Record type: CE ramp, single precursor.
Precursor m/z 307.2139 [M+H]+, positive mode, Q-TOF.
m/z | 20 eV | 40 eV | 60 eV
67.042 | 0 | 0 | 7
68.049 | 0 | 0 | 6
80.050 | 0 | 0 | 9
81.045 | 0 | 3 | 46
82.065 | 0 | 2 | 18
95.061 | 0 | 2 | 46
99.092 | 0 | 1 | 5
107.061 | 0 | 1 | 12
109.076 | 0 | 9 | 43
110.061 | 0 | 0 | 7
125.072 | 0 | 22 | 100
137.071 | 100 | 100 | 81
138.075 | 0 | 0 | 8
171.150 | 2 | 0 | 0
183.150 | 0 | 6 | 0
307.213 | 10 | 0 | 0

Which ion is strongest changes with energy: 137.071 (C7H9N2O+) at the low end, 125.072 (C6H9N2O+) at the high end.
Fragments: 137.071 C7H9N2O+, 125.072 C6H9N2O+, 109.076 C6H9N2+, 107.061 C6H7N2+, 95.061 C5H7N2+, 82.065 C5H8N+, 81.045 C4H5N2+
Formula: C16H26N4O2
Smiles: CC(C)(C)C(=O)N1CCN(Cc2cnc3n2CCOC3)CC1
